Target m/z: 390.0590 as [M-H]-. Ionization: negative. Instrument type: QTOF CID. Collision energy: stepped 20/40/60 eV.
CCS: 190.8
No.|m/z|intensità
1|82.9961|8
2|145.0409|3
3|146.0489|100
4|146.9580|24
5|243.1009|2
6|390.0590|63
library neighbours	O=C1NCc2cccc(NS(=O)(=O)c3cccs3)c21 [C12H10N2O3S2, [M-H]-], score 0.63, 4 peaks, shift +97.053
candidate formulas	C11H16F3N3O7S (+0.4 ppm), C17H17N3O4S2 (+0.6 ppm), C15H22NO5PS2 (-3.6 ppm), C14H18ClF4NO3S (+7.9 ppm), C16H16F3NO5S (-9.8 ppm); 182 CHNOPSFCl formulas within 10 ppm
formula	C17H17N3O4S2
smiles	Oc1ccc(-c2noc(C3CCCN3S(=O)(=O)c3cccs3)n2)cc1C
name	2-methyl-4-{5-[1-(thiophene-2-sulfonyl)pyrrolidin-2-yl]-1,2,4-oxadiazol-3-yl}phenol
